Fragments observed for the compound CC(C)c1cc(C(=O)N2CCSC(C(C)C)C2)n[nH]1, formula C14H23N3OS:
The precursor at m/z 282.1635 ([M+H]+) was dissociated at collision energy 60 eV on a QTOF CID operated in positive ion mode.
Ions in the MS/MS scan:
MAJOR [above 30% of base peak]: 122.0484 [C6H6N2O+],137.0718 [C7H9N2O+]. MODERATE [5-30%]: 94.0537 [C5H6N2+].
CCS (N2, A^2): 167.5
